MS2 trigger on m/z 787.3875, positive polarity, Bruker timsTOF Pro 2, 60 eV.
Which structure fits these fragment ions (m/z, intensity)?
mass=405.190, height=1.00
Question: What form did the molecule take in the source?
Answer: [2M+Na]+
Question: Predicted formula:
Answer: C21H26N4O3
Question: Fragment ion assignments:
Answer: 405.190 C21H26N4NaO3+
Question: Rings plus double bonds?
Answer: 11
